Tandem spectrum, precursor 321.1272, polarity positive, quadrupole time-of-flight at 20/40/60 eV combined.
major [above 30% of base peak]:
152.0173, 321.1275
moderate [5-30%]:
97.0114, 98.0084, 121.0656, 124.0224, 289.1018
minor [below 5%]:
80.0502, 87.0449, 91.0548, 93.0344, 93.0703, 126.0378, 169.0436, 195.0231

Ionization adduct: [M+H]+
Proposed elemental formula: C16H20N2O3S
What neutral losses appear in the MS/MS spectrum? CH4O (methanol) to 289.1018
Ring/double-bond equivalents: 8
Any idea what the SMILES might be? COC(=O)C1C2CCC(C2)C1NC(=O)c1scnc1C1CC1
